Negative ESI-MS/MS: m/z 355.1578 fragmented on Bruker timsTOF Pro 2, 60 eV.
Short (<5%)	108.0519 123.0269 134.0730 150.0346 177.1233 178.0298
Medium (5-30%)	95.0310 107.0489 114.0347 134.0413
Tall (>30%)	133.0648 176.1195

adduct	[M-H]-
neutral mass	356.1649
precursor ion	C19H20FN4O2-
fragments	176.1195 C10H14N3-, 107.0489 C7H7O-, 95.0310 C6H4F-
formula	C19H21FN4O2
rdbe	11
groups	amide; aniline nitrogen; benzene ring; pyridine; piperidine; aryl fluoride
smiles	c1cc(N2CCCCC2)ncc1NC(=O)CNC(=O)c1ccc(F)cc1
